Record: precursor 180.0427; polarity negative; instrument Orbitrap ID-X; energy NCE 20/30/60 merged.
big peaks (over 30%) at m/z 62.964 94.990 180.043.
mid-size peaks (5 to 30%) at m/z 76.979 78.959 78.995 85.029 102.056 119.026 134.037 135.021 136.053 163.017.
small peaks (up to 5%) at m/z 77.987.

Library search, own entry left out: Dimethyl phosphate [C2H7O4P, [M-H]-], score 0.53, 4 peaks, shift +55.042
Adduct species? [M-H]-
Exact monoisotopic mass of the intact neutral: 181.0504
Formula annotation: C5H12NO4P
Class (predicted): Carboxylic acids and derivatives / Amino acids, peptides, and analogues
Functional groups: carboxylic acid; primary amine
What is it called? Phosphinothricin
Which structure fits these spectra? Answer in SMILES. CP(=O)(O)CCC(N)C(=O)O
It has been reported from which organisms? Streptomyces hygroscopicus, Streptomyces viridochromogenes
